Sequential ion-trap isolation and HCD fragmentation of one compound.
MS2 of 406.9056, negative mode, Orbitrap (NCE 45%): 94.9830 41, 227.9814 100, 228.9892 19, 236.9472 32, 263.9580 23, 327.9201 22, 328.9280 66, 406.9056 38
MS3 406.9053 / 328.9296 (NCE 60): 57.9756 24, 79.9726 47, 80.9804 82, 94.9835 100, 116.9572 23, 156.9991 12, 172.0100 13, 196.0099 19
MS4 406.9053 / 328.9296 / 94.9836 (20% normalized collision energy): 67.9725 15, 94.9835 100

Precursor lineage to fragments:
C12H8ClN2O4S4-, minus CH2O2S gives C11H6ClN2O2S3-
Q: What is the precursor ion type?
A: [M-H]-
Q: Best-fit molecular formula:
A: C12H9ClN2O4S4
Q: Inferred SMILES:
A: CS(=O)(=O)c1nc2ccc(NS(=O)(=O)c3ccc(Cl)s3)cc2s1
Q: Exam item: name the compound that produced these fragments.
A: 5-CHLORO-N-(2-METHANESULFONYL-1,3-BENZOTHIAZOL-6-YL)THIOPHENE-2-SULFONAMIDE
